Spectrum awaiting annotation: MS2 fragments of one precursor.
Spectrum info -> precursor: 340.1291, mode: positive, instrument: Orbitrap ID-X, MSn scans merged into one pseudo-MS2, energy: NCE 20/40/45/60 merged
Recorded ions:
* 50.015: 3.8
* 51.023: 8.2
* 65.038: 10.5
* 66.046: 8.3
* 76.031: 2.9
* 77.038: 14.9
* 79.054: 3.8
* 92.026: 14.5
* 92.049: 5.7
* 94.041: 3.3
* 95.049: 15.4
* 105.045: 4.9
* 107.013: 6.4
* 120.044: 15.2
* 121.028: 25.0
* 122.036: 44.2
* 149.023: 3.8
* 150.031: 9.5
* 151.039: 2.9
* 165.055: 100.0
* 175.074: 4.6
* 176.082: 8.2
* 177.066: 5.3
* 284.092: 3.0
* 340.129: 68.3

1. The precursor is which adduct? [M+H]+
2. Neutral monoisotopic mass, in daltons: 339.1219
3. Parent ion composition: C18H18N3O4+
4. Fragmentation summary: 165.055 C9H9O3+; 122.036 C7H6O2+; 121.028 C7H5O2+
5. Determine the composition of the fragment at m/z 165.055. C9H9O3+
6. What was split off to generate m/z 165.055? C9H9N3O
7. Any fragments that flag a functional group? 77.038 = phenyl
8. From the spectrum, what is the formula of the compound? C18H17N3O4
9. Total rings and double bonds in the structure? 12
10. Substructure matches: amide; methoxy; benzene ring
11. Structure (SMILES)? COc1cccc(C(=O)Nc2ccc(-c3nnc(C)o3)cc2)c1OC
